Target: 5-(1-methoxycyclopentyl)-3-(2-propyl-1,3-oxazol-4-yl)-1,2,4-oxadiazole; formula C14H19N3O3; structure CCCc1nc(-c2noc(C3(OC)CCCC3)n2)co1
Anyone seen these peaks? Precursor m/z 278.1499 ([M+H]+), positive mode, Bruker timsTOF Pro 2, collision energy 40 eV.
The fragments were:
MAJOR, 30-100%	67.0548 [C5H7+] 99.0808 [C6H11O+]
MODERATE, 5-30%	95.0496 [C6H7O+] 152.0822 [C7H10N3O+]
MINOR, 0-5%	65.0395 [C5H5+] 83.0243 [C3H3N2O+]
